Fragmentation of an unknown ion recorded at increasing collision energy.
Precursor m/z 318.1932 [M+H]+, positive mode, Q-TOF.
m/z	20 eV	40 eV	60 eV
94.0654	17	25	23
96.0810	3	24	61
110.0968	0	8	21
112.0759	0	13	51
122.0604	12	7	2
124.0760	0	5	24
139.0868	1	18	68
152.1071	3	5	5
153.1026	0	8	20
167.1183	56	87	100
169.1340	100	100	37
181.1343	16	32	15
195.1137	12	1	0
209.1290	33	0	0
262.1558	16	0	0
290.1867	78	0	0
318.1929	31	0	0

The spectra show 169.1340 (C9H17N2O+) as the strongest signal at low energy, with 167.1183 (C9H15N2O+) taking its place at high energy.
{"fragments": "209.1290 C11H17N2O2+; 195.1137 C10H15N2O2+; 181.1343 C10H17N2O+; 169.1340 C9H17N2O+; 167.1183 C9H15N2O+; 153.1026 C8H13N2O+; 139.0868 C7H11N2O+; 124.0760 C7H10NO+", "formula": "C16H23N5O2", "smiles": "CN1CCC2(CCN(C(=O)Cn3cc(C4CC4)nn3)CC2)C1=O"}
